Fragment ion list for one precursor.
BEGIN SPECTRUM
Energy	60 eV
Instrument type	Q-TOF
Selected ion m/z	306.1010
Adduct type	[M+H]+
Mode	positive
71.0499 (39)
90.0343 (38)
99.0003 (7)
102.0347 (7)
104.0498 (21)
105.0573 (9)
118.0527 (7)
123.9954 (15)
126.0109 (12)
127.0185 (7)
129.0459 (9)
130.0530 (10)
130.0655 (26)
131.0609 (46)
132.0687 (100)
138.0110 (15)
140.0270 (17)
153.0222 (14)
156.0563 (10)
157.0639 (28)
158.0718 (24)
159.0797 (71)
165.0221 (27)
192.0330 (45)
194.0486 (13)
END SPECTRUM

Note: [M+H]+ assumed; M = 306.1010 - 1.0073 = 305.0937 Da.
Formula: C15H16ClN3O2, +2.0 ppm, RDBE 9 (one of 50 candidates at 10 ppm).
Subformula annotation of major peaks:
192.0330 C9H7ClN3+, loss of C6H10O2
158.0718 C9H8N3+, loss of C6H9ClO2
140.0270 C7H7ClN+, loss of C8H10N2O2
138.0110 C7H5ClN+, loss of C8H12N2O2
123.9954 C6H3ClN+, loss of C9H14N2O2
90.0343 C6H4N+, loss of C9H13ClN2O2
71.0499 C4H7O+, loss of C11H10ClN3O
Putative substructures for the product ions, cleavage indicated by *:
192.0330 *Nc1ccc(Cl)cc1-n1cccn1
158.0718 *Nc1ccc(*)cc1-n1cccn1
123.9954 *Nc1ccc(Cl)cc1*
71.0499 *C1CCCO1
The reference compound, C(C(=O)Nc1ccc(Cl)cc1-n1cccn1)C1CCCO1, has the formula C15H16ClN3O2.
FYI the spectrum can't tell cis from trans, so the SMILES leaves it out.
